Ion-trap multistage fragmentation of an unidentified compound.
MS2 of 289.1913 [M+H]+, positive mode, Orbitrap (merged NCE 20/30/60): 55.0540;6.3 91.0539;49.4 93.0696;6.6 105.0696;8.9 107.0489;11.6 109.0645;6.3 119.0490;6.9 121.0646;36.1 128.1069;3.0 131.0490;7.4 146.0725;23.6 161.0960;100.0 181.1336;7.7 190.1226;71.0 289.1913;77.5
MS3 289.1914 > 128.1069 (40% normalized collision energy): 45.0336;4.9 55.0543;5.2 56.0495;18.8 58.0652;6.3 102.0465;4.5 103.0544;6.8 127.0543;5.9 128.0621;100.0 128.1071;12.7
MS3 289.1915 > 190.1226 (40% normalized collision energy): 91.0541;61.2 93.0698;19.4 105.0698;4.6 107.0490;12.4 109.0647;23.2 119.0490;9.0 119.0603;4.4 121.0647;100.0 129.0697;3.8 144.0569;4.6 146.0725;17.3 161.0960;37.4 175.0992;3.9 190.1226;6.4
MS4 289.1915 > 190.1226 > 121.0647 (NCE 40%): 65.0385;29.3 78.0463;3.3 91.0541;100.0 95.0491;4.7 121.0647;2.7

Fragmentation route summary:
C17H25N2O2+ -(C5H9NO)-> C12H16NO+ -(C4H7N)-> C8H9O+
FORMULA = C17H24N2O2
SMILES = C1(c2ccccc2OC)CCCN1CC(=O)NCC1CC1
